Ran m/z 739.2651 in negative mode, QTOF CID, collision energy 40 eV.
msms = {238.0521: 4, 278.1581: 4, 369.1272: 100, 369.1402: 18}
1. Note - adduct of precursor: [2M-H]-
2. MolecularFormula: C20H22N2O3S
3. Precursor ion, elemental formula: C40H43N4O6S2-
4. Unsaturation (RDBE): 11
5. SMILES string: CC(=O)N1CCCc2ccc(S(=O)(=O)NCC3Cc4ccccc43)cc21
6. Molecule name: 1-acetyl-N-({bicyclo[4.2.0]octa-1,3,5-trien-7-yl}methyl)-1,2,3,4-tetrahydroquinoline-7-sulfonamide
